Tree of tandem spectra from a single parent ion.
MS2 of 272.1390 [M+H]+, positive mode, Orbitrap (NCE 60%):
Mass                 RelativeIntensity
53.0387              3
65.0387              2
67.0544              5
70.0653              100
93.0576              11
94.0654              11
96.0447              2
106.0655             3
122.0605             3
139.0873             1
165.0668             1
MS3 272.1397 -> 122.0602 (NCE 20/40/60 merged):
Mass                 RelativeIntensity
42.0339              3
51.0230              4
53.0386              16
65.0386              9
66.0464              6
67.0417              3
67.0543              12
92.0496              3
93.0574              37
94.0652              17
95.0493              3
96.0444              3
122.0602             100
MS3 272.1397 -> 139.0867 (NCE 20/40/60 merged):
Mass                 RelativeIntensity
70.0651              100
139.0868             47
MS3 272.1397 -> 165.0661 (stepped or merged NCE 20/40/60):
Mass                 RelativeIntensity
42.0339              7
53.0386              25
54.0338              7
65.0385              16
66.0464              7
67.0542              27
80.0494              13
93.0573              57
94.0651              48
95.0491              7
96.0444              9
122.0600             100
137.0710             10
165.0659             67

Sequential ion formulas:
C15H18N3O2+ -(C8H10N2O)-> C7H8NO+
C15H18N3O2+ -(C8H7NO)-> C7H11N2O+
C15H18N3O2+ -(C7H9N)-> C8H9N2O2+
Formula	C15H17N3O2
Smiles	Cc1ccc(NC(=O)N2CCCC2c2ccon2)cc1
